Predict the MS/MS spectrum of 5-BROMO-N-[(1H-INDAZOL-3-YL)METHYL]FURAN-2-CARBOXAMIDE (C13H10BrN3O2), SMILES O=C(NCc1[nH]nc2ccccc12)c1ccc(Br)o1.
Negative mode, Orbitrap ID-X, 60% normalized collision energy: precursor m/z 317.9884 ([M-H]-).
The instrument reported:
41.9981/1000
78.9183/139
117.0453/63
